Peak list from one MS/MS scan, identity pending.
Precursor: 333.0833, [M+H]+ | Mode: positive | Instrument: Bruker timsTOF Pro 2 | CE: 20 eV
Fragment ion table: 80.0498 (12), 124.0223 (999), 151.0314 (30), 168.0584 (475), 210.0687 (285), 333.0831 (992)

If [M+H]+ is correct, the neutral compound is 333.0833 - 1.0073 = 332.0760 Da.
Accurate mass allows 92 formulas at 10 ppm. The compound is C17H17ClN2OS (+3.0 ppm, 10 rings plus double bonds).
Interpretation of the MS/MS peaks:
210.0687 C11H13ClNO+, loss of C6H5NS
168.0584 C9H11ClN+, loss of C8H7NOS
151.0314 C9H8Cl+, loss of C8H10N2OS
124.0223 C6H6NS+, loss of C11H12ClNO
Rough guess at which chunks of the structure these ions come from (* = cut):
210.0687 *CC(=O)NC1CC1c1ccccc1Cl
168.0584 *NC1CC1c1ccccc1Cl
151.0314 *C1CC1c1ccccc1Cl
124.0223 *SCc1ccncc1
Annotation: c1(CSCC(=O)NC2CC2c2ccccc2Cl)ccncc1, C17H17ClN2OS
